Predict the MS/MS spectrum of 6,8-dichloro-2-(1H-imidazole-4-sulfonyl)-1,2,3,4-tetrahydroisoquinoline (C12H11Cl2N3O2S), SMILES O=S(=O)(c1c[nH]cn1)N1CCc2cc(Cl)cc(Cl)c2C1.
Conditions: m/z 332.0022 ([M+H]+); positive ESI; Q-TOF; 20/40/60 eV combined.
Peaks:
96.068 (14)
130.992 (61) <C3H3N2O2S+>
164.027 (10) <C9H7ClN+>
165.034 (12)
166.042 (12) <C9H9ClN+>
172.992 (10) <C8H7Cl2+>
200.002 (93) <C9H8Cl2N+>
202.019 (27)
332.002 (100) <C12H12Cl2N3O2S+>
Ion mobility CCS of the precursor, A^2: 168.2
